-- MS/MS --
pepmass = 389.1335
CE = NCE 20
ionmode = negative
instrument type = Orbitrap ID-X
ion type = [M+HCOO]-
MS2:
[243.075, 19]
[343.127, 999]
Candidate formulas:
C16H19F3N2O3 (+1.5 ppm), C13H20F4N2O4 (-1.8 ppm), C12H18F2N8S (+2.8 ppm); 36 CHNOPSFCl formulas within 5 ppm
MolecularFormula:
C16H19F3N2O3
Anyone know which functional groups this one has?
amide, carbamate, benzene ring, trifluoromethyl
Tentative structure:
CC(C)(C)OC(=O)N1CC(C(=O)Nc2cccc(C(F)(F)F)c2)C1
